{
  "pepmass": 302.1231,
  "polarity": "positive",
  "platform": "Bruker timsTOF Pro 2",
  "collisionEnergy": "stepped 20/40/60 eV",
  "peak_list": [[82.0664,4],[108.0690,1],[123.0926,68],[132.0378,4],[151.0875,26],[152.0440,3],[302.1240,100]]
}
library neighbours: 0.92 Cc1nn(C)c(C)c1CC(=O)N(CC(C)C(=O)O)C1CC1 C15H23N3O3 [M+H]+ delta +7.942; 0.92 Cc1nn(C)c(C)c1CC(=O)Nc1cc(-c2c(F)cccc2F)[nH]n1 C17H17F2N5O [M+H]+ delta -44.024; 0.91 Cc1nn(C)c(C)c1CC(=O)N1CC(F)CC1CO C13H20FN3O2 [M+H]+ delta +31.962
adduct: [M+H]+
formula: C12H14F3N5O
precursor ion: C12H15F3N5O+
smiles: Cc1nn(C)c(C)c1CC(=O)Nc1cc(C(F)(F)F)n[nH]1
